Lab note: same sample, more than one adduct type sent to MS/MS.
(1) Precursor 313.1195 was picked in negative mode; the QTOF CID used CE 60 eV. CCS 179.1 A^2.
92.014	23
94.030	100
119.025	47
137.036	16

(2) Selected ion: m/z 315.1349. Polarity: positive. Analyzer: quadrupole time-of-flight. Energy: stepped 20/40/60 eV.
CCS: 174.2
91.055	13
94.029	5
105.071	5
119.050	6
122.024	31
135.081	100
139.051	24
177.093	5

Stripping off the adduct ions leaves 314.1268 from 313.1195 as [M-H]-; 314.1276 from 315.1349 as [M+H]+.
Question: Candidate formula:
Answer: C17H18N2O4
Question: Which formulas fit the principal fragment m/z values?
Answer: from the [M+H]+ precursor, 177.093 C11H13O2+, 139.051 C6H7N2O2+, 135.081 C9H11O+, 122.024 C6H4NO2+, 91.055 C7H7+
Question: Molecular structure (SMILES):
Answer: C(=O)(NC(CC(=O)OC)c1ccc(C)cc1)c1cccnc1O
